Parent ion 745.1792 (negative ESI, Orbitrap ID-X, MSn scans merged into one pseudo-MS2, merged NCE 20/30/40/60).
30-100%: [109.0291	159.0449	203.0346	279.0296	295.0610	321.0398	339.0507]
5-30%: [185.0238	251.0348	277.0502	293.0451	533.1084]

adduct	[M-H]-
neutral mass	746.1847
formula	C38H34O16
class	Phenylpropanoids and polyketides / 2-arylbenzofuran flavonoids
groups	ester; phenol; methoxy; benzene ring
smiles	COC(=O)C(Cc1ccc(O)c(O)c1)OC(=O)C=Cc1ccc(O)c2c1C(C(=O)OC(Cc1ccc(O)c(O)c1)C(=O)OC)C(c1ccc(O)c(O)c1)O2
name	Dimethyl lithospermate B
